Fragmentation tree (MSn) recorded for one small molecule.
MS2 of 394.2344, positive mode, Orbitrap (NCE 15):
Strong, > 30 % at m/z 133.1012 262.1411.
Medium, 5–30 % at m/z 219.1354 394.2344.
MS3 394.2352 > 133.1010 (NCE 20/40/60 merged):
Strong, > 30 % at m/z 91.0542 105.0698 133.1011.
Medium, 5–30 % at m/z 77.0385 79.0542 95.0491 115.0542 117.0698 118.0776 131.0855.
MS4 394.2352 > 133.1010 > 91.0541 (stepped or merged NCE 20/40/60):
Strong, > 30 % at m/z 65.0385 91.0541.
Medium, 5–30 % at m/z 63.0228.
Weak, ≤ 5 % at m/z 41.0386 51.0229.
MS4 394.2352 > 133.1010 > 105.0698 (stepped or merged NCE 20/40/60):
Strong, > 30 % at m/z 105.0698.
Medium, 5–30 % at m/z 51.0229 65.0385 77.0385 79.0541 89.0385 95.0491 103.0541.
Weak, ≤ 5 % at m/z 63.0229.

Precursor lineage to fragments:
C21H28N7O+ -(C11H15N7O)-> C10H13+ -(C3H6)-> C7H7+
C21H28N7O+ -(C11H15N7O)-> C10H13+ -(C2H4)-> C8H9+
1. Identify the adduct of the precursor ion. [M+H]+
2. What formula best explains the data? C21H27N7O
3. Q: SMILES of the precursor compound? Cc1cc(C)cc(C(C)NC(=O)N2CCN(c3ncnc4c3cnn4C)CC2)c1
